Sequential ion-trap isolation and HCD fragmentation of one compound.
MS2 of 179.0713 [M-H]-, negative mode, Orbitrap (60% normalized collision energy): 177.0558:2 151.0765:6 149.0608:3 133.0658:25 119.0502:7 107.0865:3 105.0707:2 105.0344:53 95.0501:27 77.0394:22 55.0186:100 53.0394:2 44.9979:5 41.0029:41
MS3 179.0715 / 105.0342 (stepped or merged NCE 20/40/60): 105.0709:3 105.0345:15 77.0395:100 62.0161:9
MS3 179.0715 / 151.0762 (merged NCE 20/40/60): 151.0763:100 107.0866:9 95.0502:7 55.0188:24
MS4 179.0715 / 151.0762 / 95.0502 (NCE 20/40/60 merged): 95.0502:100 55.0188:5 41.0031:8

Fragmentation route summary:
C10H11O3-, minus C3H6O2 gives C7H5O-
C10H11O3-, minus CO gives C9H11O2-, minus C3H4O gives C6H7O-
Formula: C10H12O3. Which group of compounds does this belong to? Organooxygen compounds / Carbonyl compounds. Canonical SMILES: CCc1cc(O)c(C)c(O)c1C=O.
